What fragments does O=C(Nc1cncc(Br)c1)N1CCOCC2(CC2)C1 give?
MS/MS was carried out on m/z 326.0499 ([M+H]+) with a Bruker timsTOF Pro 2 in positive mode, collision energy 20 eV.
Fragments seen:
mz <- c(128.1074, 198.9505, 241.9933, 326.0500)
height <- c(550, 999, 60, 942)
